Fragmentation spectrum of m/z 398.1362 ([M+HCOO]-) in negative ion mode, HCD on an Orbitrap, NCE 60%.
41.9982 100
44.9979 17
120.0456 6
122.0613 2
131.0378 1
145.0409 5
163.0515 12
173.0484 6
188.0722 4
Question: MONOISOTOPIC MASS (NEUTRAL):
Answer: 353.1376
Question: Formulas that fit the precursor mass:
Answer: C12H25ClN5O3P (-1.0 ppm), C19H19N3O4 (+1.2 ppm), C8H22ClF2N7O4 (-2.8 ppm), C14H20ClN7O2 (+3.7 ppm); 31 CHNOPSFCl formulas within 5 ppm
Question: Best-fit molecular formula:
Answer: C19H19N3O4
Question: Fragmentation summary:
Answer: 188.0722 C11H10NO2-, 173.0484 C10H7NO2-, 163.0515 C8H7N2O2-, 145.0409 C8H5N2O-, 120.0456 C7H6NO-, 41.9982 CNO-
Question: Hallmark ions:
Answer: 41.9982 = cyanate
Question: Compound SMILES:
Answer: COc1cccc(N2CC(NC(=O)c3cccc(C(N)=O)c3)CC2=O)c1
